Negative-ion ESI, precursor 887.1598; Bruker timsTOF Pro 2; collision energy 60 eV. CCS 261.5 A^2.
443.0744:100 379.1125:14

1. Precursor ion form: [2M-H]-
2. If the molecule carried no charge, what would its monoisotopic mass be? 444.0828
3. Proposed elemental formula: C16H15F3N6O4S
